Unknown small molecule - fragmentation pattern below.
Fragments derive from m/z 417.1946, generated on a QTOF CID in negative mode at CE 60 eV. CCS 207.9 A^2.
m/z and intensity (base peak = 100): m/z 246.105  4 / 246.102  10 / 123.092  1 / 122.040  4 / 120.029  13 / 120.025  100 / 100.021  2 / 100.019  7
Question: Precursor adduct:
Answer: [M+HCOO]-
Question: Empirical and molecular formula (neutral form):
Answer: C20H25FN4O2
Question: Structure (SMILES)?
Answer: C1CCCCC1NC(=O)NC1CCN(C(=O)c2ccc(F)c(C#N)c2)CC1
